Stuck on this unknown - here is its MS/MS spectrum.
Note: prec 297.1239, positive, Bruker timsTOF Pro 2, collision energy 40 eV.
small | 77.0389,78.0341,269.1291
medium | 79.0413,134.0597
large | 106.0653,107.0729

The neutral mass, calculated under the [M+H]+ assumption, is 297.1239 - 1.0073 = 296.1166 Da.
Accurate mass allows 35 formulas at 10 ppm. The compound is C17H16N2O3 (+1.8 ppm, 11 rings plus double bonds).
Fragments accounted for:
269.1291 C16H17N2O2+, loss of carbon monoxide (CO)
134.0597 C8H8NO+, loss of C9H9NO2
107.0729 C7H9N+, loss of C10H8NO3
106.0653 C7H8N+, loss of C10H9NO3
79.0413 C5H5N+, loss of C12H12NO3
Fragment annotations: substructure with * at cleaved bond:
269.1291 *CCc1ccc(OC(=O)c2ccncc2CC)cc1N*
134.0597 *C(=O)c1ccncc1CC
107.0729 *c1ccncc1CC
106.0653 *c1ccncc1CC
The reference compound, CCc1cnccc1C(=O)Oc1ccc2c(c1)NC(=O)CC2, has the formula C17H16N2O3.
Caveat: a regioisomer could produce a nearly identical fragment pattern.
